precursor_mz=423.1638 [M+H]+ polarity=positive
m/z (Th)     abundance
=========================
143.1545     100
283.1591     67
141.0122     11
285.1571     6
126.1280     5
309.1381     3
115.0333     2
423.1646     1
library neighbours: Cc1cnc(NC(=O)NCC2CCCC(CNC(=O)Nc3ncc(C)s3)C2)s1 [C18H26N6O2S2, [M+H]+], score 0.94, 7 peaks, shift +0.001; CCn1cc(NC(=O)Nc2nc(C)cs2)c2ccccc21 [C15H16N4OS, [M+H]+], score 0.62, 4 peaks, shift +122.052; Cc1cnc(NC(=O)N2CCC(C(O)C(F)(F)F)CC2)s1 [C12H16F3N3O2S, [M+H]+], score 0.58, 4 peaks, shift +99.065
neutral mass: 422.1559
candidate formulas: C19H29Cl2F5 (-0.3 ppm), C18H26N6O2S2 (+1.6 ppm), C17H23ClN8O3 (-3.9 ppm), C13H24ClFN10OS (+8.9 ppm), C17H33ClF2O3S2 (+8.9 ppm); 191 CHNOPSFCl formulas within 10 ppm
formula: C18H26N6O2S2
fragments: 283.1591 C13H23N4OS+, 143.1545 C8H19N2+, 141.0122 C5H5N2OS+, 126.1280 C8H16N+
smiles: Cc1csc(NC(=O)NCC2CCCC(CNC(=O)Nc3nc(C)cs3)C2)n1
instrument: Bruker timsTOF Pro 2
collision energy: 20 eV
ccs: 202.2
